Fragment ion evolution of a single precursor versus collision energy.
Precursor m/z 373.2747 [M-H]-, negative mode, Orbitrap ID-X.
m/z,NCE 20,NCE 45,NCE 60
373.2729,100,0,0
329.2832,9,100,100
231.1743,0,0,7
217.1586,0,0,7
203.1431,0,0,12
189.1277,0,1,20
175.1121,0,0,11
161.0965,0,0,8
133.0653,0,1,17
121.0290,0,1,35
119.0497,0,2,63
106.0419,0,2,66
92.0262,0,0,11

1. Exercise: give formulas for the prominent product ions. 203.1431 C14H19O-; 189.1277 C13H17O-; 175.1121 C12H15O-; 133.0653 C9H9O-; 121.0290 C7H5O2-; 119.0497 C8H7O-; 106.0419 C7H6O-; 92.0262 C6H4O-
2. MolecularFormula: C24H38O3
3. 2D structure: c1(O)cccc(CCCCCCCCCC=CCCCCCC)c1C(=O)O
4. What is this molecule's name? Ginkgolic acid C17:1
